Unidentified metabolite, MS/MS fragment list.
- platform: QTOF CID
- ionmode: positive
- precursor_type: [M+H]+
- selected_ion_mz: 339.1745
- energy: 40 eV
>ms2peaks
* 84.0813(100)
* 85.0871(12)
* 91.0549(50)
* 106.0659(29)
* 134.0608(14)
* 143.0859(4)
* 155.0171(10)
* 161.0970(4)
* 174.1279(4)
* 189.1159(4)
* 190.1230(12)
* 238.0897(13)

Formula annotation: C17H26N2O3S
Substructures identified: amide, sulfonamide, benzene ring, piperidine
Molecular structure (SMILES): CC(C)CC(=O)NCc1cccc(S(=O)(=O)N2CCCCC2)c1
